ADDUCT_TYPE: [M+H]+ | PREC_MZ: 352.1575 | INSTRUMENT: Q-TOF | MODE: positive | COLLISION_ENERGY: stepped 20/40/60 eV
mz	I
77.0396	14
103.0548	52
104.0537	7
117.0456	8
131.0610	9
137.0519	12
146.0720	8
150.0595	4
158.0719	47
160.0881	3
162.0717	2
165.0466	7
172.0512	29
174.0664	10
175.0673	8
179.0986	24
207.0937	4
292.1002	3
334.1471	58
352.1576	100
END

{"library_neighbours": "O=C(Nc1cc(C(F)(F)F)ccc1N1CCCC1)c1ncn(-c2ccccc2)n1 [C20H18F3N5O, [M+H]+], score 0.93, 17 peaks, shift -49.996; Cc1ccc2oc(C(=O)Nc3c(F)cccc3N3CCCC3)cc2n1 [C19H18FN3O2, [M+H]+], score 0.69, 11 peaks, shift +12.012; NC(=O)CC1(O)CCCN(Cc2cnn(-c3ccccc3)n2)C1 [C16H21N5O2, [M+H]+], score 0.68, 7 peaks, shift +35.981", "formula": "C19H18FN5O", "fragments": "334.1471 C19H17FN5+; 179.0986 C10H12FN2+; 174.0664 C9H8N3O+; 172.0512 C9H6N3O+; 137.0519 C7H6FN2+", "neutral_losses": "H2O (water) to 334.1471", "smiles": "O=C(Nc1c(F)cccc1N1CCCC1)c1ncn(-c2ccccc2)n1"}
